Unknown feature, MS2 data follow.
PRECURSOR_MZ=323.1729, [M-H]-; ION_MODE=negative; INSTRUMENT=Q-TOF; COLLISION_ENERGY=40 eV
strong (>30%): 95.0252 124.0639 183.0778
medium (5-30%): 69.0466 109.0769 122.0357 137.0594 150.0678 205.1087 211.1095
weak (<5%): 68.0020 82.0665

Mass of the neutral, [M-H]- basis: 323.1729 + 1.0073 = 324.1802 Da
formula_candidates=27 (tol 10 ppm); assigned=C15H24N4O4; error=+1.3 ppm; rdbe=6
Subformula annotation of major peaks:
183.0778 C8H11N2O3-, loss of C7H12N2O
124.0639 C6H8N2O-, loss of C9H15N2O3
109.0769 C6H9N2-, loss of C9H14N2O4
95.0252 C4H3N2O-, loss of C11H20N2O3
69.0466 C3H5N2-, loss of C12H18N2O4
Matched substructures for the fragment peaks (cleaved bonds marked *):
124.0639 *Cc1nc(CCC)no1
ID: CCCc1noc(CN2CCN(C3(C(=O)O)CCOC3)CC2)n1  FORMULA: C15H24N4O4
